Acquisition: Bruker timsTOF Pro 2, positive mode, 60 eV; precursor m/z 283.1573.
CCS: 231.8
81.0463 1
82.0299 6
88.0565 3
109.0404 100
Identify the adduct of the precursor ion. [M+H]+. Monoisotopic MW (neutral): 282.1492. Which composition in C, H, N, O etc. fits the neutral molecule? C13H19FN4O2. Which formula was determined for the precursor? C13H20FN4O2+. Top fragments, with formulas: 88.0565 C4H7FN+. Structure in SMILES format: Cc1c(C(=O)N2CC(F)CC2C(N)=O)cnn1C(C)C.
